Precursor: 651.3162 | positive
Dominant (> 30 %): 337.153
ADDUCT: [2M+Na]+
NEUTRAL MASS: 314.1630
FORMULA: C18H22N2O3
FRAGMENTS: 337.153 C18H22N2NaO3+
INSTRUMENT: Bruker timsTOF Pro 2
COLLISION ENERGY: 40 eV
CCS: 257.0
